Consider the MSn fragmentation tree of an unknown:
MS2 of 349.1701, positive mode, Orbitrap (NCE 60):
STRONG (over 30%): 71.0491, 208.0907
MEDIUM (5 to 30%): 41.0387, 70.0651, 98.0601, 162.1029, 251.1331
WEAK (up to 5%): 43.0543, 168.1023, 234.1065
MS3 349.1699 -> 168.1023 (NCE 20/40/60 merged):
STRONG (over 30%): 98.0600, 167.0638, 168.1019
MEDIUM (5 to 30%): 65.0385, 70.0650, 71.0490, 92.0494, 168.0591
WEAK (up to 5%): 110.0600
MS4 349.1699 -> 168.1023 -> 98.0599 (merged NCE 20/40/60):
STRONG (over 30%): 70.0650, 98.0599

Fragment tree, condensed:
C17H25N4O2S+ -(C8H11N3S)-> C9H14NO2+ -(C4H6O)-> C5H8NO+
1. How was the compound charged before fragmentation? [M+H]+
2. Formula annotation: C17H24N4O2S
3. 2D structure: CSc1nc(C2CC2)cc(N2CCN(C(=O)C3CCCO3)CC2)n1
4. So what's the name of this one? 4-cyclopropyl-2-(methylsulfanyl)-6-[4-(oxolane-2-carbonyl)piperazin-1-yl]pyrimidine
